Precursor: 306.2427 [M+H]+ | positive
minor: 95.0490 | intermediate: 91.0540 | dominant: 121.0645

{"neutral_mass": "305.2355", "formula": "C19H31NO2", "fragments": "121.0645 C8H9O+; 95.0490 C6H7O+; 91.0540 C7H7+", "diagnostic_ions": "121.0645 = methoxybenzyl; 91.0540 = benzyl/tropylium", "smiles": "COc1ccc(CNC2CC(C(C)C)OC(C(C)C)C2)cc1", "name": "2,6-diisopropyl-N-(4-methoxybenzyl)tetrahydro-2h-pyran-4-amine", "instrument": "Orbitrap ID-X", "collision_energy": "60% (normalized)"}
